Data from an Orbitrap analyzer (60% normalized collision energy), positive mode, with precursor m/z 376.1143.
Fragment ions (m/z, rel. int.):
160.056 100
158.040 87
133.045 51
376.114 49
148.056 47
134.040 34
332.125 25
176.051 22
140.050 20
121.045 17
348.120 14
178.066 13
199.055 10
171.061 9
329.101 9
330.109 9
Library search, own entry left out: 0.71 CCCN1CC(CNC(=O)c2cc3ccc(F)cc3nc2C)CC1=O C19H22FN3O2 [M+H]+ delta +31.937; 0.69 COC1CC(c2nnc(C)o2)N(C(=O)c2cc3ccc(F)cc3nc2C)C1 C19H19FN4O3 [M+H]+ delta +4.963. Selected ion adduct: [M+H]+. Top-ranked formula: C23H15F2NO2. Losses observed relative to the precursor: CO2 (carbon dioxide) to 332.125. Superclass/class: Organoheterocyclic compounds > Quinolines and derivatives > Phenylquinolines. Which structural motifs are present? carboxylic acid; benzene ring; pyridine; aryl fluoride. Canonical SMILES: Cc1c(-c2ccc(-c3ccccc3F)cc2)nc2ccc(F)cc2c1C(=O)O. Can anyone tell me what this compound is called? Brequinar.
